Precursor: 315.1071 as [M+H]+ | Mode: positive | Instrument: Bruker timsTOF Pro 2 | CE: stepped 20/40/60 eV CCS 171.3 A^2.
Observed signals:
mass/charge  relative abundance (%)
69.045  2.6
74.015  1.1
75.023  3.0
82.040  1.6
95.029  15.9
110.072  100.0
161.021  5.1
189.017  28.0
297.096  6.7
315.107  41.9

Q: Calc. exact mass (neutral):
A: 314.0991
Q: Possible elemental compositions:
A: C9H19ClN4O6 (+1.6 ppm), C13H13F3N4O2 (+2.4 ppm), C10H14N6O6 (+7.5 ppm); 53 CHNOPSFCl formulas within 10 ppm
Q: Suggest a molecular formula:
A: C13H13F3N4O2
Q: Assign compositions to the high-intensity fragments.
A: 297.096 C13H12F3N4O+, 189.017 C8H4F3O2+, 110.072 C5H8N3+
Q: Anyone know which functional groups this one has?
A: amide; benzene ring; trifluoromethyl
Q: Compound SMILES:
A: c1(C(=O)NCCc2nncn2C)ccc(OC(F)(F)F)cc1
Q: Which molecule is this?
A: N-[2-(4-methyl-4H-1,2,4-triazol-3-yl)ethyl]-4-(trifluoromethoxy)benzamide
